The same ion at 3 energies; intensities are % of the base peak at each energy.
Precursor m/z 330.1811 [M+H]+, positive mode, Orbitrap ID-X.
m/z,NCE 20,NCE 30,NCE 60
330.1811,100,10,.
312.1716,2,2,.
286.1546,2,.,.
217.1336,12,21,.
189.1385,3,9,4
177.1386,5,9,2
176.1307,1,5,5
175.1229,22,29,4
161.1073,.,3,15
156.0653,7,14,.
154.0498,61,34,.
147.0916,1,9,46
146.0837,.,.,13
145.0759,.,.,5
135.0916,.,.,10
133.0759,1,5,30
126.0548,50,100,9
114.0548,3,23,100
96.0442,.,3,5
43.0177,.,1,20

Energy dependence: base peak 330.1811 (C18H24N3O3+) at low CE -> 114.0548 (C5H8NO2+) at high CE.
Formula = C18H23N3O3
Smiles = c12ccccc1N(C)CCC(C)N2C(=O)COCc1cc(C)on1
